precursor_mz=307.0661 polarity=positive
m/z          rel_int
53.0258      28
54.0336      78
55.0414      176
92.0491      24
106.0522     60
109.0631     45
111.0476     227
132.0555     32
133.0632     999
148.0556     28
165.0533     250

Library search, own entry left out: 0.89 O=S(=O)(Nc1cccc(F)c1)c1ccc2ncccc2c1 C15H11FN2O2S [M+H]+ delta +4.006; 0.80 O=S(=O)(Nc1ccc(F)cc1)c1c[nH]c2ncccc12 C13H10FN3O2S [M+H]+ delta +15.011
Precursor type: [M+H]+
Candidate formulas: C13H17ClFO3P (+0.1 ppm), C13H11FN4O2S (+0.5 ppm), C8H12ClFN8S (+3.3 ppm), C12H15FO6S (+4.9 ppm), C11H16FN2O3PS (-4.9 ppm); 35 CHNOPSFCl formulas within 5 ppm
From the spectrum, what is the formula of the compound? C13H11FN4O2S
Which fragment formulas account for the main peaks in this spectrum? 133.0632 C7H7N3+; 132.0555 C7H6N3+
Best-matching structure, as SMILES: Cc1nnc2ccc(S(=O)(=O)Nc3ccc(F)cc3)cn12
Instrument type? Orbitrap ID-X
CE: NCE 60
